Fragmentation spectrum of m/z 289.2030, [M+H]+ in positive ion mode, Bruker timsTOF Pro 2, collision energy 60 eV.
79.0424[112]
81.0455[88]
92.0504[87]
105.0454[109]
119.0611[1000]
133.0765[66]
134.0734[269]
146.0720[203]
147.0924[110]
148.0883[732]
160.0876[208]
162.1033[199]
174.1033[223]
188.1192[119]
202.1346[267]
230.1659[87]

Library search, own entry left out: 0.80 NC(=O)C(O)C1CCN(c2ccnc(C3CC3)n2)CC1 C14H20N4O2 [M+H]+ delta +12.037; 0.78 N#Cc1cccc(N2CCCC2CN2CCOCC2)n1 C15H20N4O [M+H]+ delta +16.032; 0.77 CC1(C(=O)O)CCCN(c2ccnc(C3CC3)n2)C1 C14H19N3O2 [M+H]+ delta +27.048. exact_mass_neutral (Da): 288.1950. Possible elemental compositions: C13H25FN4O2 (-1.5 ppm), C16H24N4O (+2.5 ppm), C11H24F4N4 (+7.0 ppm), C9H21FN10 (+7.8 ppm), C13H28N4OS (-9.2 ppm); 9 CHNOPSFCl formulas within 10 ppm. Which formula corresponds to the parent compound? C16H24N4O. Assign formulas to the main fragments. 202.1346 C12H16N3+, 174.1033 C10H12N3+, 148.0883 C8H10N3+, 134.0734 C7H8N3+, 119.0611 C7H7N2+. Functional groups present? amide; piperidine; pyrimidine. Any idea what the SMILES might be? n1c(N2CCC(C(C)NC(C)=O)CC2)ccnc1C1CC1. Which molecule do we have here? N-{1-[1-(2-cyclopropylpyrimidin-4-yl)piperidin-4-yl]ethyl}acetamide.
